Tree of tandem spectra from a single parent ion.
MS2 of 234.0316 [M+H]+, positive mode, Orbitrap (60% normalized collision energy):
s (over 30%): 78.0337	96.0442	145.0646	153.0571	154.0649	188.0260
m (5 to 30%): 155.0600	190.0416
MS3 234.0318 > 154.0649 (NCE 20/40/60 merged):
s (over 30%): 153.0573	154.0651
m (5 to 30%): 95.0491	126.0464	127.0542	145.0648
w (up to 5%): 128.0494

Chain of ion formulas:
C12H9ClNO2+ -(CHClO2)-> C11H8N+
FORMULA: C12H8ClNO2
NAME: 2-chloro-5-(pyridin-2-yl)benzoic acid
SMILES: O=C(O)c1cc(-c2ccccn2)ccc1Cl
